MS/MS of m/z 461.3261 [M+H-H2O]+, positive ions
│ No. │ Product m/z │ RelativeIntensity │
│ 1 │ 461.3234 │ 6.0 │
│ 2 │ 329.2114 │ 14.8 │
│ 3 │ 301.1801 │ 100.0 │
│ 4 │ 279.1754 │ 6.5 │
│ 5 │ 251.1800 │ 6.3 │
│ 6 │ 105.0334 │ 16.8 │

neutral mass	478.3294
formula	C28H46O6
precursor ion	C28H45O5+
fragments	329.2114 C21H29O3+, 301.1801 C19H25O3+, 105.0334 C7H5O+
class	Steroids and steroid derivatives / Bile acids, alcohols and derivatives
smiles	CC(C)C(C)CC(O)C(C)(O)C1CCC2(O)C3=CC(=O)C4CC(O)C(O)CC4(C)C3CCC12C
reported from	Polyporus umbellatus
instrument	Orbitrap ID-X
collision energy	NCE 30
